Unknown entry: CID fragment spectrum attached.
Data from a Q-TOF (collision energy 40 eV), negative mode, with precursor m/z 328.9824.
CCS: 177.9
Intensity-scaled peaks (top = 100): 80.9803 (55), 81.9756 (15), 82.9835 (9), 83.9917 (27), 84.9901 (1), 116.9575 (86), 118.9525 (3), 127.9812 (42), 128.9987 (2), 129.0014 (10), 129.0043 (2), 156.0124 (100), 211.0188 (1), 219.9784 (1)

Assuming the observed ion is [M-H]-, M is 328.9824 + 1.0073 = 329.9897 Da.
Formula: C12H11ClN2O3S2, -0.9 ppm, RDBE 8 (one of 114 candidates at 10 ppm).
The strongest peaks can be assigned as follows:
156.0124 C6H6NO2S-, loss of C6H4ClNOS
127.9812 C4H2NO2S-, loss of C8H8ClNOS
116.9575 C4H2ClS-, loss of C8H8N2O3S
83.9917 C3H2NS-, loss of C9H8ClNO3S
80.9803 C4HS-, loss of C8H9ClN2O3S
Structural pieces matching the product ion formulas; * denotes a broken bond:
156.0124 *c1nc(C(=O)OCC)cs1
127.9812 *OC(=O)c1csc(*)n1
116.9575 *c1ccc(Cl)s1
83.9917 *c1csc(*)n1
The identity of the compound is CCOC(=O)c1csc(CNC(=O)c2ccc(Cl)s2)n1, formula C12H11ClN2O3S2.
